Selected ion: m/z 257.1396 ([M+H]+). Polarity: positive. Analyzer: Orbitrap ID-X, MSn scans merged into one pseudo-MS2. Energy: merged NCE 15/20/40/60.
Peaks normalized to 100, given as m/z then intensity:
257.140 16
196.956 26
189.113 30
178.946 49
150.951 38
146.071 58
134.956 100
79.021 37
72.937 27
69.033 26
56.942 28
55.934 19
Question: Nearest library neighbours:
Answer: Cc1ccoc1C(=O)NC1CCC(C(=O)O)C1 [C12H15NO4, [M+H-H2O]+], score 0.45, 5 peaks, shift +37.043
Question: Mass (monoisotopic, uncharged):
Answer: 256.1324
Question: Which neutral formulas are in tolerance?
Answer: C14H16N4O (-0.3 ppm), C9H16F4N4 (+4.7 ppm), C11H17FN4O2 (-4.8 ppm), C13H20O5 (+4.9 ppm); 7 CHNOPSFCl formulas within 5 ppm
Question: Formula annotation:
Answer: C14H16N4O
Question: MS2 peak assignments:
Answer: 189.113 C10H13N4+, 146.071 C8H8N3+, 69.033 C4H5O+
Question: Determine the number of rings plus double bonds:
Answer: 9
Question: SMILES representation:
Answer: N#Cc1ccc(N2CCN(C(=O)C3CC3)CC2)nc1
